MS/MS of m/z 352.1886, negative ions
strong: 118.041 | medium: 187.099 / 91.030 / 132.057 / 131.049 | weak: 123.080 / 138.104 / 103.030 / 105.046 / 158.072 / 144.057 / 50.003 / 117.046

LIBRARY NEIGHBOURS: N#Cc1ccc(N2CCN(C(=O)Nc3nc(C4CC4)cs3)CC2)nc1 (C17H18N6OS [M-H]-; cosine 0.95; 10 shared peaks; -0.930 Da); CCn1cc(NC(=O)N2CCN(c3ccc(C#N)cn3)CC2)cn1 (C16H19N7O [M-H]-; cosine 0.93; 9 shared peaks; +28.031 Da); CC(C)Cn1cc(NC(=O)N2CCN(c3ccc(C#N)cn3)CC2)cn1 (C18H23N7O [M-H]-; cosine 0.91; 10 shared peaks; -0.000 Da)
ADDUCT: [M-H]-
CANDIDATE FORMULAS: C14H28FN3O6 (-1.0 ppm), C18H23N7O (-1.5 ppm), C13H23F4N7 (+2.2 ppm), C15H32NO6P (-2.4 ppm), C12H28ClN7O3 (+4.7 ppm); 18 CHNOPSFCl formulas within 5 ppm
FORMULA: C18H23N7O
FRAGMENTS: 187.099 C10H11N4-, 132.057 C7H6N3-, 131.049 C7H5N3-, 118.041 C6H4N3-, 91.030 C5H3N2-
SMILES: CCCc1cc(NC(=O)N2CCN(c3ccc(C#N)cn3)CC2)n(C)n1
INSTRUMENT: Orbitrap ID-X
COLLISION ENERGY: NCE 60%
